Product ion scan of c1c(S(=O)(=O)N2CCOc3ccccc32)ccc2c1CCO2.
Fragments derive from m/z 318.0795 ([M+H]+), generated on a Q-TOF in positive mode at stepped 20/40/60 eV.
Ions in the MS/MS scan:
ProductMz, I, annotation
93.0340, 0.131, C6H5O+
106.0288, 0.232, C6H4NO+
106.0664, 0.200, C7H8N+
120.0447, 0.652, C7H6NO+
134.0597, 0.266, C8H8NO+
134.0648, 0.063, 
135.0684, 1.000, C8H9NO+
150.0559, 0.072, 
